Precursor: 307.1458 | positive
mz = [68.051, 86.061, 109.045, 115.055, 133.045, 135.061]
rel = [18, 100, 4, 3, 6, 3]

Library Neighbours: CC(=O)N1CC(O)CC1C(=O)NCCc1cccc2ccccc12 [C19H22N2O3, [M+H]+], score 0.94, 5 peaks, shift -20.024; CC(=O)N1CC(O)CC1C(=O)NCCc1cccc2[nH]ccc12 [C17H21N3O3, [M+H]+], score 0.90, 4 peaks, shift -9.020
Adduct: [M+H]+
Formula: C16H19FN2O3
Diagnostic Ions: 109.045 = fluorobenzyl
Name: (2R,4R)-1-acetyl-N-[1-(2-fluorophenyl)cyclopropyl]-4-hydroxypyrrolidine-2-carboxamide
Smiles: c1ccc(C2(NC(=O)C3CC(O)CN3C(C)=O)CC2)c(F)c1
Instrument: Bruker timsTOF Pro 2
Collision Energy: 60 eV
Ccs: 166.9
